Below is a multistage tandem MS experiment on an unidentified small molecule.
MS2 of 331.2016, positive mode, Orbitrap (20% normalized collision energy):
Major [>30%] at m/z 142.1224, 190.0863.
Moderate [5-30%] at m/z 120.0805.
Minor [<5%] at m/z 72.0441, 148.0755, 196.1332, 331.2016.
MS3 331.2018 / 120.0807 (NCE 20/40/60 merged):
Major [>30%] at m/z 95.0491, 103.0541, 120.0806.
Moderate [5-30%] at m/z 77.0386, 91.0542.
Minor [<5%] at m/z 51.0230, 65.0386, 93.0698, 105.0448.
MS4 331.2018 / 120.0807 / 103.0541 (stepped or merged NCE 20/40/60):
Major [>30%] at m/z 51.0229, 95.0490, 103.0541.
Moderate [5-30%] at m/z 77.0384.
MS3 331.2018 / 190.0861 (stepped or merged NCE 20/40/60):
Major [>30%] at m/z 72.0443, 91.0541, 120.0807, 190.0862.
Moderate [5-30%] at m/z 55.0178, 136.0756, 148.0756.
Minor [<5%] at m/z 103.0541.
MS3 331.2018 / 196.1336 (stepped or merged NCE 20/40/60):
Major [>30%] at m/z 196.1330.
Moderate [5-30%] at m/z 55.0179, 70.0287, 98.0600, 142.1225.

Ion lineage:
C19H27N2O3+, minus C11H17NO3 gives C8H10N+, minus H3N gives C8H7+
C19H27N2O3+, minus C8H15NO gives C11H12NO2+
C19H27N2O3+, minus C8H9NO gives C11H18NO2+
- Ion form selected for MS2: [M+H]+
- Write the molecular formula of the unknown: C19H26N2O3
- Compound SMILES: C(=O)(CCNC(=O)Cc1ccccc1)N1CCOC2CCCCC21
